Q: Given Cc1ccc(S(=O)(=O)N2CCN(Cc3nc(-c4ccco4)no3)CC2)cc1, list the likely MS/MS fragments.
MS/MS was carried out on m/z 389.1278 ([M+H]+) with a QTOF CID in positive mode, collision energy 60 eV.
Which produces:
97.076|100,
91.055|66,
83.061|25,
68.050|14,
70.066|12,
253.101|12,
82.053|11,
96.068|5
Collision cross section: 194.3
